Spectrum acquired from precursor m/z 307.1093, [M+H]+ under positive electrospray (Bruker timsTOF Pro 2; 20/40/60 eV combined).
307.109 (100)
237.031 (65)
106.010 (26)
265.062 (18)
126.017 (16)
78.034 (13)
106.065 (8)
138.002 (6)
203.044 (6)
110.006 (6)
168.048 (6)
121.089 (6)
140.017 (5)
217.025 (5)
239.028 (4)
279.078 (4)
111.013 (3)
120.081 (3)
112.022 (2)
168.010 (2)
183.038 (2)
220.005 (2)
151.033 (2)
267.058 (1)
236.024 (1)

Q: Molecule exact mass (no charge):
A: 306.1014
Q: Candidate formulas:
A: C13H17F3N2OS (+2.1 ppm), C18H14F4 (-3.7 ppm), C12H22ClF3OS (-3.8 ppm), C14H20ClFO4 (-4.5 ppm), C8H12F2N8O3 (+6.5 ppm); 54 CHNOPSFCl formulas within 10 ppm
Q: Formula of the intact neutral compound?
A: C13H17F3N2OS
Q: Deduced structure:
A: CCSc1ccc(C(=O)N(CC(F)(F)F)C(C)C)cn1
